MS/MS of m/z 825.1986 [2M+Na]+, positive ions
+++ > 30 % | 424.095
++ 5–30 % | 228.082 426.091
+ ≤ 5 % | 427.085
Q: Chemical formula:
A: C17H21F2N3O2S2
Q: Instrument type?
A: Bruker timsTOF Pro 2
Q: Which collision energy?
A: 40 eV
Q: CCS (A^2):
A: 261.2
